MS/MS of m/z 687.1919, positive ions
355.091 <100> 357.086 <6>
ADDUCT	[2M+Na]+
FORMULA	C14H18F2N2O3S
INSTRUMENT	Bruker timsTOF Pro 2
COLLISION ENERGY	stepped 20/40/60 eV
CCS	252.4
